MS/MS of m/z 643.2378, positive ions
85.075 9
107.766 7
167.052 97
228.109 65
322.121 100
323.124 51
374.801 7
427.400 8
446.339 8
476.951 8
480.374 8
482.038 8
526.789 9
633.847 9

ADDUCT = [2M+H]+
FORMULA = C15H19N3O3S
SMILES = CCCc1cc(C(=O)N2CCOCC2c2ncon2)sc1C
NAME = 4-(5-methyl-4-propylthiophene-2-carbonyl)-3-(1,2,4-oxadiazol-3-yl)morpholine
INSTRUMENT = Bruker timsTOF Pro 2
COLLISION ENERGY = 40 eV
CCS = 240.1
